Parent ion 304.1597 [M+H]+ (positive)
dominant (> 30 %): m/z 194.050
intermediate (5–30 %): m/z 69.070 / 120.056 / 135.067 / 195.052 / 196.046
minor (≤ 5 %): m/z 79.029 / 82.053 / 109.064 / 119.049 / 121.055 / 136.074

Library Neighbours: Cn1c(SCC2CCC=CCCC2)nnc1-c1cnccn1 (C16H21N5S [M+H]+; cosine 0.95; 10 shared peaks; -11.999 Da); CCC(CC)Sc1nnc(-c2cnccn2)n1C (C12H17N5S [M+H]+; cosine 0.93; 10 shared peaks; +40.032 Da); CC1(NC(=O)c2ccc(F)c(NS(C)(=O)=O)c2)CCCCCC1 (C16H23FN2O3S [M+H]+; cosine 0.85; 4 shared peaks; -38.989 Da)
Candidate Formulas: C15H21N5S (+2.2 ppm), C12H19F2N5O2 (+5.7 ppm), C14H25NO4S (+6.6 ppm), C8H22FN5O6 (-9.9 ppm); 20 CHNOPSFCl formulas within 10 ppm
Formula: C15H21N5S
Precursor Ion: C15H22N5S+
Groups: thioether
Smiles: Cn1c(SCC2CCCCCC2)nnc1-c1cnccn1
Name: 2-{5-[(cycloheptylmethyl)sulfanyl]-4-methyl-4H-1,2,4-triazol-3-yl}pyrazine
Instrument: Bruker timsTOF Pro 2
Collision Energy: 40 eV
Ccs: 176.7
